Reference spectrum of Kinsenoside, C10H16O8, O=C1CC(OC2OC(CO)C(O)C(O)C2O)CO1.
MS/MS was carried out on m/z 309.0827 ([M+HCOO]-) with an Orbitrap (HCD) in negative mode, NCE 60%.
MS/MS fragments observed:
> 71.013=0.09
> 59.013=0.32
> 44.998=1.00
